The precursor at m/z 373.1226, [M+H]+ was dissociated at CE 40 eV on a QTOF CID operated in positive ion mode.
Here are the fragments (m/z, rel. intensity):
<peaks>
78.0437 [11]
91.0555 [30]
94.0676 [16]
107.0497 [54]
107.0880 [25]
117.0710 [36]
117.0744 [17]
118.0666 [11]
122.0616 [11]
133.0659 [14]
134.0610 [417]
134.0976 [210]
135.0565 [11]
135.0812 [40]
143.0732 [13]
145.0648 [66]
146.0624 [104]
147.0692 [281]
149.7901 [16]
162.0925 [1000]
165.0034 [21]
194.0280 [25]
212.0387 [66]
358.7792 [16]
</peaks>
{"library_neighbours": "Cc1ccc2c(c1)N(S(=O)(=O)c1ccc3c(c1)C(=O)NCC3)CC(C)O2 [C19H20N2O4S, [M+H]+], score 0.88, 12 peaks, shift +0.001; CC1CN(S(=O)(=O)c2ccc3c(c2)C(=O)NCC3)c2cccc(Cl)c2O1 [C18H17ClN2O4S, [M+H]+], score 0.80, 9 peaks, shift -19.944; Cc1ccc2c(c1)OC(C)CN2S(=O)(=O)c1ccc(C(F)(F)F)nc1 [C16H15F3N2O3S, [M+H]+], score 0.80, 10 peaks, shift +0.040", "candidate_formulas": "C19H20N2O4S (+2.5 ppm), C16H19ClF2N4O2 (-3.1 ppm), C14H20F4N2O3S (+6.0 ppm), C12H22F5O5P (+7.6 ppm); 126 CHNOPSFCl formulas within 10 ppm", "formula": "C19H20N2O4S", "smiles": "c12ccc(S(=O)(=O)N3CC(C)Oc4cc(C)ccc43)cc1C(=O)NCC2", "name": "7-[(2,7-dimethyl-3,4-dihydro-2H-1,4-benzoxazin-4-yl)sulfonyl]-1,2,3,4-tetrahydroisoquinolin-1-one"}
